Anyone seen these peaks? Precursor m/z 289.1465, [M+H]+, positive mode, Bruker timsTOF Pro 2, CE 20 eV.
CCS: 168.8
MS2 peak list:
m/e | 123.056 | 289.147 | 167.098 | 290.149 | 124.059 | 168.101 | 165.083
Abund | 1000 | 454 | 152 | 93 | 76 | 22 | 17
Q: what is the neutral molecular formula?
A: C15H17FN4O
Q: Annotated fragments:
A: 167.098 C9H12FN2+, 123.056 C6H7N2O+
Q: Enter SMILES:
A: C(C)c1nc(C(=O)N2CCN(C)c3cc(F)ccc32)c[nH]1
